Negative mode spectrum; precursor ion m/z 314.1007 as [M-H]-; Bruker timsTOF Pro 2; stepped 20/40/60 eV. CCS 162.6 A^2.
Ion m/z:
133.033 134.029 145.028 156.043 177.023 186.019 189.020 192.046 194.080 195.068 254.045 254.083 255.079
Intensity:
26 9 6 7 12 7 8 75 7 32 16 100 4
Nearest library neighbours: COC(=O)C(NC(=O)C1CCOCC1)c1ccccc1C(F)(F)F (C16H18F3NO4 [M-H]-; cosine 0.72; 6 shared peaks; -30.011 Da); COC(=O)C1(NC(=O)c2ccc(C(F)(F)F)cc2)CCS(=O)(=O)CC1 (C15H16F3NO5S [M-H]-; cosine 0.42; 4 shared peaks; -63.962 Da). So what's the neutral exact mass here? 315.1082. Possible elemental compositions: C15H16F3NO3 (-0.8 ppm), C18H15F2NO2 (+2.8 ppm), C13H15F6NO (+7.0 ppm), C11H12F3N7O (+7.7 ppm), C11H20F3N3S2 (+9.2 ppm); 47 CHNOPSFCl formulas within 10 ppm. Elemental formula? C15H16F3NO3. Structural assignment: COC(=O)C(NC(=O)C1CCC1)c1ccccc1C(F)(F)F. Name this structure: methyl 2-(cyclobutylformamido)-2-[2-(trifluoromethyl)phenyl]acetate.
